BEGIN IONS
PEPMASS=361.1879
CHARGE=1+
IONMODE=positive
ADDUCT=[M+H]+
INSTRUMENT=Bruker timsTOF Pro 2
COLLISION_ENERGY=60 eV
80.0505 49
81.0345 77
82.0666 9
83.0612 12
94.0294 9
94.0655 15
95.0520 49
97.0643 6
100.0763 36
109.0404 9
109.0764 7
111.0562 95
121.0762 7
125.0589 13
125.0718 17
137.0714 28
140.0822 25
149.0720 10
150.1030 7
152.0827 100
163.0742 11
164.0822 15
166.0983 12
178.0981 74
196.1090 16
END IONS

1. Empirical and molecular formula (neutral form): C18H24N4O4
2. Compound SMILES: CN(CC1CN(C(=O)CCc2ccoc2)CCO1)c1nccn(C)c1=O
